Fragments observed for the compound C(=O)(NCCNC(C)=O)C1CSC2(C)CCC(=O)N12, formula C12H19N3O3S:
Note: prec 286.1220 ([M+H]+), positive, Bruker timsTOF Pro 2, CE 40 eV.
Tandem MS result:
156.0487:100[C7H10NOS+] 94.0656:66[C6H8N+] 128.0536:59[C6H10NS+] 130.0331:41[C5H8NOS+] 122.0607:23[C7H8NO+] 86.0606:20[C4H8NO+] 193.0982:15[C10H13N2O2+] 98.0607:15[C5H8NO+] 110.0608:13[C6H8NO+] 111.0269:7[C6H7S+] 138.0378:7[C7H8NS+] 129.0521:6 82.0658:6[C5H8N+] 183.0593:5[C8H11N2OS+] 192.1142:5[C10H14N3O+] 165.1033:5[C9H13N2O+] 147.0592:5[C5H11N2OS+] 175.0875:4[C10H11N2O+] 123.0681:4[C7H9NO+] 155.0647:4[C7H11N2S+]
